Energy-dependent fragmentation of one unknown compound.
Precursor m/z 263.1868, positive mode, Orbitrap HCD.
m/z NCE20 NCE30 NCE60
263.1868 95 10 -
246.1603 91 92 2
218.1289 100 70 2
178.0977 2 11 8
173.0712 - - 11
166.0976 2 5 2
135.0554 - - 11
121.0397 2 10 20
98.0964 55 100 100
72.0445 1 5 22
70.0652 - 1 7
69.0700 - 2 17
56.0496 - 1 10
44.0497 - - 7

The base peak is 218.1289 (C12H16N3O+) when the collision energy is low and 98.0964 (C6H12N+) when it is high.
Adduct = [M+H]+
Fragments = 246.1603 C14H20N3O+; 218.1289 C12H16N3O+; 178.0977 C9H12N3O+; 173.0712 C10H9N2O+; 135.0554 C7H7N2O+; 121.0397 C6H5N2O+; 98.0964 C6H12N+; 72.0445 C3H6NO+
Formula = C14H22N4O
Smiles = CN(C)C(=O)c1ccc(N2CCC(CCN)C2)nc1
Name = 6-[3-(2-aminoethyl)pyrrolidin-1-yl]-N,N-dimethylpyridine-3-carboxamide
